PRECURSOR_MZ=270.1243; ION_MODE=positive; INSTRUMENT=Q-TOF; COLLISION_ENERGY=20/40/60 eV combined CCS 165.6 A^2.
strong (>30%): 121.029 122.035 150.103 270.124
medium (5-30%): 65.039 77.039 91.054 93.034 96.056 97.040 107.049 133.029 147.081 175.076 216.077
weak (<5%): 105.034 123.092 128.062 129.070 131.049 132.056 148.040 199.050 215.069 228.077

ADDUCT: [M+H]+
NEUTRAL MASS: 269.1164
PRECURSOR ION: C15H16N3O2+
FRAGMENTS: 122.035 C5H4N3O+; 121.029 C7H5O2+; 96.056 C4H6N3+
DIAGNOSTIC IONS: 77.039 = phenyl
FORMULA: C15H15N3O2
RDBE: 10
GROUPS: amide; benzene ring
SMILES: O=C(Nc1cnccn1)c1ccccc1OCC1CC1
